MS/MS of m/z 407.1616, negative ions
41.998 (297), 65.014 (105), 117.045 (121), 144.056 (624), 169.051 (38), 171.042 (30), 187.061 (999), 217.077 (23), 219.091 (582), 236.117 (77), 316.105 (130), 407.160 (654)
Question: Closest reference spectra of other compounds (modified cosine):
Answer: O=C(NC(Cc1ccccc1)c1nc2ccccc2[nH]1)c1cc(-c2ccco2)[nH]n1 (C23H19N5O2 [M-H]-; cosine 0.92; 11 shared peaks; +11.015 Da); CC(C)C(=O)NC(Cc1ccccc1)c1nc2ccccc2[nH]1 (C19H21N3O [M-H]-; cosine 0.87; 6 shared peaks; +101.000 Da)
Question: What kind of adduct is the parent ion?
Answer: [M-H]-
Question: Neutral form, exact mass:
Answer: 408.1699
Question: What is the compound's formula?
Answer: C24H20N6O
Question: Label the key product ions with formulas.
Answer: 219.091 C15H11N2-, 187.061 C9H7N4O-, 144.056 C8H6N3-
Question: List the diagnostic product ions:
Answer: 41.998 = cyanate
Question: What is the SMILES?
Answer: O=C(NC(Cc1ccccc1)c1nc2ccccc2[nH]1)c1cc(-c2ccccn2)n[nH]1
Question: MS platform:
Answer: Orbitrap ID-X
Question: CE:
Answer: merged NCE 20/30/60
